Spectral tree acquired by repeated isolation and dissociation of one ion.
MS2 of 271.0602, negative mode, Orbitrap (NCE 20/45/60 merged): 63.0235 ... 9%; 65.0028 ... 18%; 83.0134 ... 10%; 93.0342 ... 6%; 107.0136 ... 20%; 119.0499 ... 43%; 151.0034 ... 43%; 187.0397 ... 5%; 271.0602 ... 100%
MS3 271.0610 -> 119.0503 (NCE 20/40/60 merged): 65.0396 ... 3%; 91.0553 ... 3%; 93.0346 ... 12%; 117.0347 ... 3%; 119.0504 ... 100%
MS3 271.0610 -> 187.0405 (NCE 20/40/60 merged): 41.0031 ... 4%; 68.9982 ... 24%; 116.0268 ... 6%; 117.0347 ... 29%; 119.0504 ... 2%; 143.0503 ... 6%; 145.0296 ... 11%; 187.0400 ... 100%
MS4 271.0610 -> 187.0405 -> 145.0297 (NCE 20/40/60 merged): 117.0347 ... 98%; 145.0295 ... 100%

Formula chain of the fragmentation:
C15H11O5- -(C7H4O4)-> C8H7O-
{"adduct": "[M-H]-", "formula": "C15H12O5", "class": "Phenylpropanoids and polyketides > Linear 1,3-diarylpropanoids", "smiles": "Oc1cc(O)c(C(=O)C=Cc2ccc(O)cc2)c(O)c1", "name": "naringenin chalcone"}
